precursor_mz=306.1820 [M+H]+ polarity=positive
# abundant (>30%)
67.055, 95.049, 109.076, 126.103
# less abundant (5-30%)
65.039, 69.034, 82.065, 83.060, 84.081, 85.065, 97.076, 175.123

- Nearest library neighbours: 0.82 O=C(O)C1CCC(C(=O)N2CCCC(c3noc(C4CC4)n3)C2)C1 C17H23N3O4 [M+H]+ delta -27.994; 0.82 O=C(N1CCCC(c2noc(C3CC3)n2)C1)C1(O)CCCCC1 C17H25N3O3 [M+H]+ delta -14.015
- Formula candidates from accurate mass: C13H24FN3O4 (-1.2 ppm), C16H23N3O3 (+2.6 ppm), C15H28ClNO3 (-3.4 ppm), C13H27N3O3S (-8.5 ppm); 15 CHNOPSFCl formulas within 10 ppm
- Proposed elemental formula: C16H23N3O3
- SMILES: O=C(N1CCCC(c2noc(C3CC3)n2)C1)C1(O)CCCC1
- MS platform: Bruker timsTOF Pro 2
- Which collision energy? 60 eV
- CCS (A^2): 169.4
